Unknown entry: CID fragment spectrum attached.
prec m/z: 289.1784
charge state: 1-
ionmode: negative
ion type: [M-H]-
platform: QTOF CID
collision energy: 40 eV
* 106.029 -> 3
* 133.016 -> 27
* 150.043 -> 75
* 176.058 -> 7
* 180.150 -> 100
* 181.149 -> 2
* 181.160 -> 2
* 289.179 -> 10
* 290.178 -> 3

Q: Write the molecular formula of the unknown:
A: C14H22N6O
Q: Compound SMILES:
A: CC1CCN(CC(C)Nc2nc(=O)c3cn[nH]c3[nH]2)CC1
